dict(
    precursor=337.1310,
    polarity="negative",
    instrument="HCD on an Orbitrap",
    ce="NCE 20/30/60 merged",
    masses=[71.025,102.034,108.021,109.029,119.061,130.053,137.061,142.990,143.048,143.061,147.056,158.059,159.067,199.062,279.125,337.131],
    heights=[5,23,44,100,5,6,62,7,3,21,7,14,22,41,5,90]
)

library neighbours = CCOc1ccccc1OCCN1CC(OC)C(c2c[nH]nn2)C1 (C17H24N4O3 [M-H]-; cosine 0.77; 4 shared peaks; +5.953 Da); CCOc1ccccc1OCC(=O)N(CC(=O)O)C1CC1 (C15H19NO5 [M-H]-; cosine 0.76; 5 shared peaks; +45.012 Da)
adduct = [M-H]-
formula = C18H18N4O3
groups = amide; benzene ring
smiles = c1ccc2c(c1)C(=NNC(=O)COc1ccccc1OCC)N=C2N
